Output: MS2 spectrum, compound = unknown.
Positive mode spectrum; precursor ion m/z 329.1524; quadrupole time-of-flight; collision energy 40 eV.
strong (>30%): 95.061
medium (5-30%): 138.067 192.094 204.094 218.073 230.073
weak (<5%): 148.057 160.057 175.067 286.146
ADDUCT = [M+H]+
NEUTRAL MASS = 328.1448
PRECURSOR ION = C16H18FN6O+
FORMULA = C16H17FN6O
GROUPS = urea; benzene ring; pyrazole; aryl fluoride
SMILES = Cc1cc(NC(=O)NCc2ccnn2C)nn1-c1cccc(F)c1
